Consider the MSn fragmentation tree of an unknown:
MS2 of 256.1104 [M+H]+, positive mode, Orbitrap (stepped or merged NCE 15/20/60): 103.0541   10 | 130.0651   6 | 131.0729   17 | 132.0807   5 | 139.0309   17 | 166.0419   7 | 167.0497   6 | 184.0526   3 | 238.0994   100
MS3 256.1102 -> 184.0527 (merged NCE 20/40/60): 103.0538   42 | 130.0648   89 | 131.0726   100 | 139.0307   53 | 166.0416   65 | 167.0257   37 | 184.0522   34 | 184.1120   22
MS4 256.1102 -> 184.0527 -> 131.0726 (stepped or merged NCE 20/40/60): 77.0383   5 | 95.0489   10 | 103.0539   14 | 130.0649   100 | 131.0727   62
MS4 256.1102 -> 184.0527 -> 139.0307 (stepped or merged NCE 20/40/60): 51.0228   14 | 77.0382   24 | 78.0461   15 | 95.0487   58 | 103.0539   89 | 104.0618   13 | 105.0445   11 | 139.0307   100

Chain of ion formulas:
C13H19ClNO2+ -(C4H8O)-> C9H11ClNO+ -(ClH2O)-> C9H9N+
C13H19ClNO2+ -(C4H8O)-> C9H11ClNO+ -(CH3NO)-> C8H8Cl+
Q: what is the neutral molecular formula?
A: C13H18ClNO2
Q: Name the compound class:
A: Organoheterocyclic compounds / Oxazinanes
Q: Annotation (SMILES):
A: CC1NC(C)(C)COC1(O)c1cccc(Cl)c1
Q: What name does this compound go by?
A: Radafaxine
